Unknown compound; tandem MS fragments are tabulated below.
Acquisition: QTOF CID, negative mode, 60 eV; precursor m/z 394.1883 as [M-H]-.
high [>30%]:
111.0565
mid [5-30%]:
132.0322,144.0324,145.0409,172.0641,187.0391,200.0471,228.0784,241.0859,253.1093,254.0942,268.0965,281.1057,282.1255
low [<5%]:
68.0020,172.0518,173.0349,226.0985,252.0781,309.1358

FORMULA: C21H25N5O3
SMILES: CC(C)c1nc(C2CCN(C(=O)c3ccc4c(c3)[nH]c(=O)n4C3CC3)CC2)no1
